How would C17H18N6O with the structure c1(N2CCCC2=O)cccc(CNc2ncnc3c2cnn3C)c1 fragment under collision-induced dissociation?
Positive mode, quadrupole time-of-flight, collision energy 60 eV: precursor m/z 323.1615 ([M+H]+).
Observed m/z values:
tall (above 30% of base peak): 91.0550; 105.0704; 117.0599; 118.0655; 119.0741; 129.0702; 130.0661; 131.0741; 146.0968; 174.0923
medium (5-30%): 77.0393; 79.0549; 90.0466; 103.0546; 104.0499; 106.0667; 115.0547; 127.0549; 128.0624; 144.0813
